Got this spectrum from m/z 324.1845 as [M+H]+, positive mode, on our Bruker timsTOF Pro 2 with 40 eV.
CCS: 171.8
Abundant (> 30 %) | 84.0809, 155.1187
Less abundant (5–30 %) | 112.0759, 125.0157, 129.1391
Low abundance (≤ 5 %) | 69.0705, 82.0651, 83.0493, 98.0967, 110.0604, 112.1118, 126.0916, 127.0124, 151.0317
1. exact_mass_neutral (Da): 323.1764
2. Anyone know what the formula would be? C17H26ClN3O
3. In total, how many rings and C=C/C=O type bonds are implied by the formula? 6
4. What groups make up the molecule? tertiary amine, urea, benzene ring, pyrrolidine, aryl chloride
5. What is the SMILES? CN(C)CC1CCN(C(=O)NCCCc2ccccc2Cl)C1
